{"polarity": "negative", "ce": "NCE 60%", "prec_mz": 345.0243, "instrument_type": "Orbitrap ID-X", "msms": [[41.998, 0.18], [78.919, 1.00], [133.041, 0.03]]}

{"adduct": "[M-H]-", "neutral_mass": "346.0317", "formula": "C16H15BrN2O2", "fragments": "133.041 C7H5N2O-; 78.919 Br-; 41.998 CNO-", "diagnostic_ions": "78.919 = bromide, 41.998 = cyanate", "groups": "amide; benzene ring; aryl bromide", "smiles": "O=C(CCc1ccccc1)NNC(=O)c1ccccc1Br"}
